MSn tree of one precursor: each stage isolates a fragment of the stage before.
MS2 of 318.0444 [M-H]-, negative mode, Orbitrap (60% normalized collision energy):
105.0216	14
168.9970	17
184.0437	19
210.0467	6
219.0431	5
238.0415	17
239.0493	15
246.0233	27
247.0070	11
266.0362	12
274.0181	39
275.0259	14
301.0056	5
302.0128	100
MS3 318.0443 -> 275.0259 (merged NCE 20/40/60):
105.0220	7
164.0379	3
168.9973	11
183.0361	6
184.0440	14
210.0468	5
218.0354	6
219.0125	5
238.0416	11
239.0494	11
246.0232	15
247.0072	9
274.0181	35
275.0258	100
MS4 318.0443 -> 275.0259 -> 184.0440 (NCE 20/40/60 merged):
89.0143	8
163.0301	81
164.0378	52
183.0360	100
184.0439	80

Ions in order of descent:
C15H10ClFN3O2- -(C2H3O)-> C13H7ClFN3O-
What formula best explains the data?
C15H11ClFN3O2
What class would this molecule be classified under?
Benzodiazines
Give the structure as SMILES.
c1c(OC)c(O)cc2c(Nc3ccc(F)c(Cl)c3)ncnc12
